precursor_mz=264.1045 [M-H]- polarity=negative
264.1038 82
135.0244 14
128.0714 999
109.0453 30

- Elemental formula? C14H16FNO3
- Major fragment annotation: 128.0714 C6H10NO2-
- Give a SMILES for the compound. O=C(O)CC(NC(=O)Cc1cccc(F)c1)C1CC1
- Which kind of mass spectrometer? Bruker timsTOF Pro 2
- Collision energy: stepped 20/40/60 eV
- CCS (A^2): 164.8
